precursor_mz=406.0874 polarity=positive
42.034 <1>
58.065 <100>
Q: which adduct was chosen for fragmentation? [M+H]+
Mass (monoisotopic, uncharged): 405.0800
What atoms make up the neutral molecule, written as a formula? C17H20BrN5O2
Diagnostic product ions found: 58.065 = dimethyliminium
Suggested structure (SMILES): CN(C)Cc1nc(C(C)(C)NC(=O)c2cc3ccc(Br)cc3[nH]2)no1
Library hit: 6-bromo-N-(2-{5-[(dimethylamino)methyl]-1,2,4-oxadiazol-3-yl}propan-2-yl)-1H-indole-2-carboxamide
Instrument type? Orbitrap ID-X
Which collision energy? 30% (normalized)
